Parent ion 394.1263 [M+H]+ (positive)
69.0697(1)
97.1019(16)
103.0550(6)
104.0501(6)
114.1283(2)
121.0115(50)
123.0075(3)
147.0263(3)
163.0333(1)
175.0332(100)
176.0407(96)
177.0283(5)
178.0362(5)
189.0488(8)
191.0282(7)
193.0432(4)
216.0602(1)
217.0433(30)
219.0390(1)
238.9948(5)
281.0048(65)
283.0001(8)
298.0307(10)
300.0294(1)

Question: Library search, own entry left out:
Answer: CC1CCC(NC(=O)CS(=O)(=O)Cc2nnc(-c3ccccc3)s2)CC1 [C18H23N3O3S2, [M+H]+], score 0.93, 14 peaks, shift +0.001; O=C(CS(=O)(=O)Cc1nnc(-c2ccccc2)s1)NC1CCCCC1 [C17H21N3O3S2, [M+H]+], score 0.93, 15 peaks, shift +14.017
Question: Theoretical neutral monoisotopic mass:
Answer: 393.1181
Question: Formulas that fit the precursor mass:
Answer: C18H23N3O3S2 (+2.4 ppm), C14H19F3N5O3P (+3.2 ppm), C12H25F2N3O5S2 (-3.4 ppm); 141 CHNOPSFCl formulas within 10 ppm
Question: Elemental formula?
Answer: C18H23N3O3S2
Question: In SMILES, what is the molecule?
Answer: CC1CCCCC1NC(=O)CS(=O)(=O)Cc1nnc(-c2ccccc2)s1
Question: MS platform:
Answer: Bruker timsTOF Pro 2
Question: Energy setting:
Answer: 40 eV
Question: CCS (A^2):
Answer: 195.4
